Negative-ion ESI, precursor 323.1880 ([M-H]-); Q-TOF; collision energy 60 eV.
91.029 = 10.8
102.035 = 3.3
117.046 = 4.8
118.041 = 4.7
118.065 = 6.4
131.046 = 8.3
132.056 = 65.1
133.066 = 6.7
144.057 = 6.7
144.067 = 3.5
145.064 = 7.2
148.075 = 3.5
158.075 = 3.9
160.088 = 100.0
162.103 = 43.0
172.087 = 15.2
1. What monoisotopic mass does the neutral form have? 324.1950
2. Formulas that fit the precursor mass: C19H24N4O (+0.8 ppm), C15H29FO6 (+1.4 ppm), C17H29N2O2P (-4.3 ppm), C12H29N4O4P (+8.1 ppm); 25 CHNOPSFCl formulas within 10 ppm
3. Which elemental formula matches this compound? C19H24N4O
4. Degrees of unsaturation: 10
5. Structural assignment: CN(C)C(=O)c1cccc(CNc2ncnc3c2CCCCC3)c1
